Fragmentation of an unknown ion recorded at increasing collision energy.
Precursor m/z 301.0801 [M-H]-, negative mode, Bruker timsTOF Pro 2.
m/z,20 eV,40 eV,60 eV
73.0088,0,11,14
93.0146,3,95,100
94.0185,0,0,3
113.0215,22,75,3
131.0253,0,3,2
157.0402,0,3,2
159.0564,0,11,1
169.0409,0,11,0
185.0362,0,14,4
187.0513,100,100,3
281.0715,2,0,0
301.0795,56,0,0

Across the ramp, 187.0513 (C10H7N2O2-) is the base peak at the low end and 93.0146 (C6H2F-) at the high end.
fragments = 187.0513 C10H7N2O2-, 169.0409 C10H5N2O-, 159.0564 C9H7N2O-, 113.0215 C6H3F2-, 93.0146 C6H2F-, 73.0088 C6H-
formula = C16H12F2N2O2
smiles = O=C1CCc2cc(NC(=O)c3ccc(F)cc3F)ccc2N1
